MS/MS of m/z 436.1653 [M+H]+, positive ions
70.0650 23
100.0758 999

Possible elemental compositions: C19H25N5O5S (+0.9 ppm), C13H30ClN5O7S (+5.9 ppm), C23H27ClFNO4 (-7.4 ppm), C14H31ClN3O8P (+9.9 ppm); 182 CHNOPSFCl formulas within 10 ppm. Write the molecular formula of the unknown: C19H25N5O5S. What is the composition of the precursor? C19H26N5O5S+. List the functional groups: amide; tertiary amine; sulfonamide; benzene ring; morpholine. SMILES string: c1(S(=O)(=O)NC)cc(C(=O)Nc2ccc(NC(=O)CN3CCOCC3)cc2)n(C)c1. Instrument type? Bruker timsTOF Pro 2. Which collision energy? 40 eV. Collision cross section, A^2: 196.1.
